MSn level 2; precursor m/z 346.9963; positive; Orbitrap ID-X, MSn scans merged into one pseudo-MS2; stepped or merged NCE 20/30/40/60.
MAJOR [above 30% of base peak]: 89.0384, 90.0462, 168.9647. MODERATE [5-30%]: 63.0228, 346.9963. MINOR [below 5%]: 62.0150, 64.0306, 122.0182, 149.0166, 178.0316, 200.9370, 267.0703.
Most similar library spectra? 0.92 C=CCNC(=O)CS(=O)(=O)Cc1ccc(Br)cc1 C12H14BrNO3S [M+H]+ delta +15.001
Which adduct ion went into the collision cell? [M+H]+
Molecular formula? C14H11BrN4S
Which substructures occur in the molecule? thioether, benzene ring, pyrazole, aryl bromide
Resolved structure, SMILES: Brc1ccc(CSc2ccc(-n3cccn3)nn2)cc1
